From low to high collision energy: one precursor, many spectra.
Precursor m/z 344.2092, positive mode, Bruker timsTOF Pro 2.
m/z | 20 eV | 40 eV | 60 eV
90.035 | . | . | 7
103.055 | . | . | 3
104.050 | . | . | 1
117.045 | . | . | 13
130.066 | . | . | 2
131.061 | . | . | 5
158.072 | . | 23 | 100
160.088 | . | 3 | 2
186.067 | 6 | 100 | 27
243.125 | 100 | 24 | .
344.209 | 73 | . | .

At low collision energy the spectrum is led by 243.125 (C13H15N4O+); at high energy, 158.072 (C9H8N3+) takes over.
Ion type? [M+H]+. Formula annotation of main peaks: 243.125 C13H15N4O+; 186.067 C10H8N3O+; 158.072 C9H8N3+. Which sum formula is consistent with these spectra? C18H25N5O2. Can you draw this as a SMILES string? Cc1nc(-c2cccc(C(=O)NCC(C)N3CCOCC3C)c2)n[nH]1. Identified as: 3-(5-methyl-1H-1,2,4-triazol-3-yl)-N-[2-(3-methylmorpholin-4-yl)propyl]benzamide.
